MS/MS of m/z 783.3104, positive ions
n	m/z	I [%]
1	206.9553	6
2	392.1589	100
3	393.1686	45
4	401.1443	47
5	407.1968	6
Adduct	[2M+H]+
Formula	C22H21N3O4
Fragments	392.1589 C22H22N3O4+
Rdbe	14
Instrument	Bruker timsTOF Pro 2
Collision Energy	20 eV
Ccs	215.7
